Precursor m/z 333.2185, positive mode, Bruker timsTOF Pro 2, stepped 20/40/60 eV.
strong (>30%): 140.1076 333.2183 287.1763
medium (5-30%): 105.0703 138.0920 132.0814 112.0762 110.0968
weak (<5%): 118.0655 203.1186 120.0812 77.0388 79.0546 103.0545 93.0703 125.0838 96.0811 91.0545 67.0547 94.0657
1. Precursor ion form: [M+H]+
2. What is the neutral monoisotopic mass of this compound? 332.2100
3. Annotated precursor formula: C19H29N2O3+
4. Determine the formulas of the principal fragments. 287.1763 C17H23N2O2+; 140.1076 C8H14NO+; 105.0703 C8H9+
5. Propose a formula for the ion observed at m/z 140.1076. C8H14NO+
6. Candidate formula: C19H28N2O3
7. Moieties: amide; tertiary amine; benzene ring; morpholine
8. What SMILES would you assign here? CCOCc1ccccc1CNC(=O)CN1CCOC2(CCC2)C1
